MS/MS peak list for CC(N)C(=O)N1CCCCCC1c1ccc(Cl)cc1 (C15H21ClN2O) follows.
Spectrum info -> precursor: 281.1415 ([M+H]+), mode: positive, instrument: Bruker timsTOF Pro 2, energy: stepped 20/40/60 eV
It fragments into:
         n        m/z      Abund
--------------------------------
         1     81.070         27
         2     89.039         55
         3     99.000         21
         4    115.055        196
         5    116.062        204
         6    125.016        782
         7    151.031        171
         8    193.079         63
         9    210.105        999
        10    281.142        324
CCS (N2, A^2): 165.0
